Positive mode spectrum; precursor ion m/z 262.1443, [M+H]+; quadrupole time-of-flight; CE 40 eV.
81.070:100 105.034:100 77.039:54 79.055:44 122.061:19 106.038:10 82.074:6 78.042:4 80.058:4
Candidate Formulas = C15H19NO3 (+2.0 ppm), C13H21F2NS (+2.9 ppm), C10H20ClN5O (+5.3 ppm), C9H20N5O2P (+6.0 ppm), C10H19F4NO2 (+7.0 ppm); 9 CHNOPSFCl formulas within 10 ppm
Formula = C15H19NO3
Diagnostic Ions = 105.034 = benzoyl; 77.039 = phenyl
Smiles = O(C)C(=O)C1CCC(NC(=O)c2ccccc2)CC1
